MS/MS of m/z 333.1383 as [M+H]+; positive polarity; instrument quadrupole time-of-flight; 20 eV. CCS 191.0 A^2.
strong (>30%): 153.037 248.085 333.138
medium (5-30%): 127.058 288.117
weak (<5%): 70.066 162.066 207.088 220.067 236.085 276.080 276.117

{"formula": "C16H20N4O2S", "groups": "amide; thiophene; pyrazole", "smiles": "CCc1sc(C(=O)Nc2cnn(CC(=O)NC3CC3)c2)cc1C", "name": "N-{1-[(cyclopropylcarbamoyl)methyl]-1H-pyrazol-4-yl}-5-ethyl-4-methylthiophene-2-carboxamide"}
